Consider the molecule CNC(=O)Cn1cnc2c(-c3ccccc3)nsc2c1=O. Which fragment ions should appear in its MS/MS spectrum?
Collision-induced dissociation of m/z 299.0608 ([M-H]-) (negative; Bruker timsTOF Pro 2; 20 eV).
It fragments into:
(299.062;5) / (242.040;100) / (228.025;6) / (199.034;5)
Ion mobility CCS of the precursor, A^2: 164.5
